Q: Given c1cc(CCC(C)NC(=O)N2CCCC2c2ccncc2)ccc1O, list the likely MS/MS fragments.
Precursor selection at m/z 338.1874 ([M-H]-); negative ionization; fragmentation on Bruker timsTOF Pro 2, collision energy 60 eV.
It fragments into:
78.0352 999, 92.0500 80, 93.0351 74, 106.0424 46, 106.0444 54, 117.0471 200, 118.0671 49, 119.0515 779, 119.0620 414, 121.0651 27, 147.0802 137, 180.0666 25
